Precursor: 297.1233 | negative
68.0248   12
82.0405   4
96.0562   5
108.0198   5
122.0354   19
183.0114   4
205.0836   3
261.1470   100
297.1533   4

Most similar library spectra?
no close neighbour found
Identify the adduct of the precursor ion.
[M+Cl]-
So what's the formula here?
C12H18N6O
Main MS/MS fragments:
261.1470 C12H17N6O-, 122.0354 C5H4N3O-, 108.0198 C4H2N3O-, 96.0562 C4H6N3-, 68.0248 C2H2N3-
What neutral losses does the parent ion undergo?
ClH (hydrogen chloride) to 261.1470
What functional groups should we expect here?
amide; pyrazole
Proposed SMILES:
Cc1cc(NC(=O)Cn2cncn2)n(C(C)(C)C)n1
MS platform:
Orbitrap ID-X
Energy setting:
NCE 15/20/60 merged
